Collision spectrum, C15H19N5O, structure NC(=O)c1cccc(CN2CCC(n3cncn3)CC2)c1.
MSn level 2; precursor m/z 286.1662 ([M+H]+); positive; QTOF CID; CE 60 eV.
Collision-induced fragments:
BEGIN PEAKS
productMz: 77.0389 | intensity: 39 | annotation: C6H5+
productMz: 78.0341 | intensity: 10
productMz: 79.0545 | intensity: 45 | annotation: C6H7+
productMz: 80.0498 | intensity: 6 | annotation: C5H6N+
productMz: 91.0544 | intensity: 11 | annotation: C7H7+
productMz: 92.0498 | intensity: 9 | annotation: C6H6N+
productMz: 104.0501 | intensity: 5 | annotation: C7H6N+
productMz: 105.0572 | intensity: 6 | annotation: C7H7N+
productMz: 106.0655 | intensity: 88 | annotation: C7H8N+
productMz: 107.0495 | intensity: 5 | annotation: C7H7O+
productMz: 116.0500 | intensity: 13 | annotation: C8H6N+
productMz: 134.0606 | intensity: 100 | annotation: C8H8NO+
END PEAKS
